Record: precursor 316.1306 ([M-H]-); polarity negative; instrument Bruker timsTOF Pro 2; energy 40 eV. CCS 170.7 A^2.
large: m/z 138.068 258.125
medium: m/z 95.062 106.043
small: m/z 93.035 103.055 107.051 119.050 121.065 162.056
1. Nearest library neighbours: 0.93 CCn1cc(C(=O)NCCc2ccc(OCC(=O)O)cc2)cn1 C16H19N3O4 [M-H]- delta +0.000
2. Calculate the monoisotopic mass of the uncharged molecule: 317.1376
3. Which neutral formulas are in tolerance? C16H19N3O4 (+1.0 ppm), C12H23F3NO3P (+3.5 ppm), C13H26ClF2NOS (-4.1 ppm); 41 CHNOPSFCl formulas within 10 ppm
4. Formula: C16H19N3O4
5. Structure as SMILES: Cc1c(C(=O)NCCc2ccc(OCC(=O)O)cc2)cnn1C
6. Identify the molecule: 2-(4-{2-[(1,5-dimethyl-1H-pyrazol-4-yl)formamido]ethyl}phenoxy)acetic acid
